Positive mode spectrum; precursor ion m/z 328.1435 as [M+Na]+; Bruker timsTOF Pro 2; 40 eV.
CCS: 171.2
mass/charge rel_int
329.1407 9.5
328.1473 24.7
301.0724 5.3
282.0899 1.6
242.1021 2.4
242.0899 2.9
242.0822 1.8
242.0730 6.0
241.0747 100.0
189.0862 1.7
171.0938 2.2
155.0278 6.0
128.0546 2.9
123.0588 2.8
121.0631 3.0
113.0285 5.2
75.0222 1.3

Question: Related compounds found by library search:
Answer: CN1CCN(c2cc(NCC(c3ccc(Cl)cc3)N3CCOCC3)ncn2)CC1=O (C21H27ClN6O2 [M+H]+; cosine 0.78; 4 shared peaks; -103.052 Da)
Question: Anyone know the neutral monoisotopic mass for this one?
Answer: 305.1540
Question: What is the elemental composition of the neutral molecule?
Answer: C16H20FN3O2
Question: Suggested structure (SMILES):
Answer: CN(C)C(=O)CC1(O)CCCN(c2ccc(F)cc2C#N)C1
